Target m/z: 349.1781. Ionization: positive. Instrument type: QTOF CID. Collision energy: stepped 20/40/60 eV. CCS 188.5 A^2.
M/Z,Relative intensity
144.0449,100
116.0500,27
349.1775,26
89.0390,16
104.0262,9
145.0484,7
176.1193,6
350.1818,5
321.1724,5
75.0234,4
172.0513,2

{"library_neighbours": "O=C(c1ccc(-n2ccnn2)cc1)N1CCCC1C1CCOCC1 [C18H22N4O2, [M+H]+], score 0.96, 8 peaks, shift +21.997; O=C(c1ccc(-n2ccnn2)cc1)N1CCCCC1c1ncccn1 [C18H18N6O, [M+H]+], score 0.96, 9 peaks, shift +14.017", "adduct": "[M+H]+", "neutral_mass": "348.1699", "candidate_formulas": "C16H29O6P (+1.9 ppm), C18H25ClN4O (-2.5 ppm), C19H20N6O (+2.8 ppm); 52 CHNOPSFCl formulas within 10 ppm", "formula": "C19H20N6O", "rdbe": "13", "groups": "amide; benzene ring; pyridine; pyrrolidine", "smiles": "c1(-n2ccnn2)ccc(C(=O)N(C)c2cccnc2N2CCCC2)cc1"}
